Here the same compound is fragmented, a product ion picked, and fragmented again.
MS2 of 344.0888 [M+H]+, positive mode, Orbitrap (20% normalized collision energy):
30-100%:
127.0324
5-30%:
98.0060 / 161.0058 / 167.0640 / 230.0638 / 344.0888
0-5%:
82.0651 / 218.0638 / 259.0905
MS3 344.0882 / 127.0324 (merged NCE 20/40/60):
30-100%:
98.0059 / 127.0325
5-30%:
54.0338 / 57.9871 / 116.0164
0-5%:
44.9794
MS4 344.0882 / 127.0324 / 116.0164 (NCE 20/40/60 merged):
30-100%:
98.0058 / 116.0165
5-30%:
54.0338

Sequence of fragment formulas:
C17H18N3OS2+, minus C12H11NOS gives C5H7N2S+
Formula	C17H17N3OS2
Smiles	O=C(NCC1CCN1Cc1nccs1)c1csc2ccccc12
